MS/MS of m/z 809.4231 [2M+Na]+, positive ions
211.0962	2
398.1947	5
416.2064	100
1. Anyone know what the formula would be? C22H27N5O2
2. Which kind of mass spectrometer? Bruker timsTOF Pro 2
3. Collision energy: 60 eV
4. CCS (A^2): 283.0
